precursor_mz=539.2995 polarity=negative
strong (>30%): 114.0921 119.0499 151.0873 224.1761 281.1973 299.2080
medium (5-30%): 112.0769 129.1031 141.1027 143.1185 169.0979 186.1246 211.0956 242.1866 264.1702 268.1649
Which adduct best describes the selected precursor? [M+Cl]-. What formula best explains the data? C27H44N4O5. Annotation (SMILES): CCCCCC(=O)NC(Cc1ccc(O)cc1)C(=O)NC(C(=O)NCCCCCC(N)=O)C(C)CC. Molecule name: dihexa. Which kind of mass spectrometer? Orbitrap ID-X. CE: NCE 60.
